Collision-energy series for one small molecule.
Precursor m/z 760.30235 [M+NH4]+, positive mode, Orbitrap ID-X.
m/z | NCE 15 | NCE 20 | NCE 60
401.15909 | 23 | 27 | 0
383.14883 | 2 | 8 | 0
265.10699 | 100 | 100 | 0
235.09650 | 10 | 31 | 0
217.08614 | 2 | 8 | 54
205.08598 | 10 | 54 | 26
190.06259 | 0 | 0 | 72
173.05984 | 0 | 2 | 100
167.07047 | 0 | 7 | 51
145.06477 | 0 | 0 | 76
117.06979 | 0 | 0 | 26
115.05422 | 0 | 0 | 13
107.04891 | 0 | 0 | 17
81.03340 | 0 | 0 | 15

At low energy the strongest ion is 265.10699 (C14H17O5+), but at high energy 173.05984 (C11H9O2+) outgrows it.
- From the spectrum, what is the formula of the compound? C34H46O18
- In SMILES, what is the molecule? COc1cc(C2OCC3C(c4cc(OC)c(OC5OC(CO)C(O)C(O)C5O)c(OC)c4)OCC23)cc(OC)c1OC1OC(CO)C(O)C(O)C1O
- Record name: Liriodendrin
- Known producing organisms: Eleutherococcus senticosus, Viscum album, Kalopanax septemlobus and others
